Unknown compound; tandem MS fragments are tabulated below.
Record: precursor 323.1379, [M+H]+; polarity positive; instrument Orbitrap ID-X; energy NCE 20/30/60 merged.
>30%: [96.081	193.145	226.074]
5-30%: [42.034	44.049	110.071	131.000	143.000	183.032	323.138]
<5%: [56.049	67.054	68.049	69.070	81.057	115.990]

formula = C14H19ClN6O
groups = tertiary amine; piperidine; pyrimidine; aryl chloride
smiles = n1cc(Cl)cnc1OC1CCN(Cc2nnc(C)n2C)CC1
